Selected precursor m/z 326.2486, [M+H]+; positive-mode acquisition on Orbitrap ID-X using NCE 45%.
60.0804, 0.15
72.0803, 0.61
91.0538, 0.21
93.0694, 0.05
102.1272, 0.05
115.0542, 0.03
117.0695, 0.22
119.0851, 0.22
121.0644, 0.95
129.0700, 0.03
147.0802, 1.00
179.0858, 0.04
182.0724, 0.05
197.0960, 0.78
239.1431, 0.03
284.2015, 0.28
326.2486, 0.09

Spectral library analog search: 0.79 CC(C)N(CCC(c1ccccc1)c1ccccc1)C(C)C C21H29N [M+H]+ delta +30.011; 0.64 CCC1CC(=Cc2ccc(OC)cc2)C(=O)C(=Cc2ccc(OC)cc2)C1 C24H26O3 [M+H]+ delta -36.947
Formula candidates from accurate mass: C14H33ClFN5 (+1.4 ppm), C22H31NO (+2.3 ppm), C12H32FN7S (-3.3 ppm), C12H29F2N7O (+3.6 ppm), C16H33F2NO3 (-4.7 ppm); 6 CHNOPSFCl formulas within 5 ppm
Chemical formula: C22H31NO
Neutral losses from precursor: C3H6 (propene) to 284.2015
Proposed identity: tolterodine
Candidate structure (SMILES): c1c(C)ccc(O)c1C(CCN(C(C)C)C(C)C)c1ccccc1
